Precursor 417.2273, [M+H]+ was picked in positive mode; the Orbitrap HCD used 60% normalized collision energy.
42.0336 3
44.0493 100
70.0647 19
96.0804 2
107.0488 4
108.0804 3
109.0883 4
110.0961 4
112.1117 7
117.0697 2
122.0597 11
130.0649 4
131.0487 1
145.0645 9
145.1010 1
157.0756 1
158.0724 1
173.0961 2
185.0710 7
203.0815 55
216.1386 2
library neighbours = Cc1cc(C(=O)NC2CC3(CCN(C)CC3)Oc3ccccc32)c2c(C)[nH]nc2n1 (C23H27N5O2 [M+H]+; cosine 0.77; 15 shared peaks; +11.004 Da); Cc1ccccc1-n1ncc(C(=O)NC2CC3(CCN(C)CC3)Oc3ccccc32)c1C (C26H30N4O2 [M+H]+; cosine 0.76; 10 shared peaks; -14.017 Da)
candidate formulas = C15H34FN4O6P (+0.1 ppm), C20H28F4N4O (+0.2 ppm), C25H28N4O2 (-2.9 ppm), C12H27F3N10O3 (-4.7 ppm); 48 CHNOPSFCl formulas within 5 ppm
formula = C25H28N4O2
precursor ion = C25H29N4O2+
smiles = c1ccccc1-c1nc(C(=O)NC2CC3(CCN(C)CC3)Oc3ccccc32)c(C)[nH]1
